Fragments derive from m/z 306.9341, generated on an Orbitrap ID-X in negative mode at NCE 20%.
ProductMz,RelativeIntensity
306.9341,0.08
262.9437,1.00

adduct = [M-H]-
formula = C9H4BrF3N2O2
fragments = 262.9437 C8H3BrF3N2-
smiles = O=C(O)c1cn2cc(Br)cc(C(F)(F)F)c2n1
